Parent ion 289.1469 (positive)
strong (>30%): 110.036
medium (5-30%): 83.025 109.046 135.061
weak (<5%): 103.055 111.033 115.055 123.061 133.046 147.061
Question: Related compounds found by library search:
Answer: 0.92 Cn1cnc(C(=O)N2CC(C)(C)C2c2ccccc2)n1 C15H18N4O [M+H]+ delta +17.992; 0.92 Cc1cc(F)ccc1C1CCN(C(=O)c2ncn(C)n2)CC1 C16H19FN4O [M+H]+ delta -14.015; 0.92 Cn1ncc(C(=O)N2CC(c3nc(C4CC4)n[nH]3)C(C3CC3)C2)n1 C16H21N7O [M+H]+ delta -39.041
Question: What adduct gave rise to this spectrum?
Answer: [M+H]+
Question: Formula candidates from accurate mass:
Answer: C15H17FN4O (+3.4 ppm), C11H22F2O6 (+4.1 ppm), C10H23F2N2O3P (-6.3 ppm); 22 CHNOPSFCl formulas within 10 ppm
Question: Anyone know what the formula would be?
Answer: C15H17FN4O
Question: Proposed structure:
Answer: Cn1cnc(C(=O)N2CCC(c3ccccc3F)CC2)n1
Question: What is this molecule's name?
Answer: 4-(2-fluorophenyl)-1-(1-methyl-1H-1,2,4-triazole-3-carbonyl)piperidine
Question: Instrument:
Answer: Bruker timsTOF Pro 2
Question: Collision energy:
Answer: 60 eV
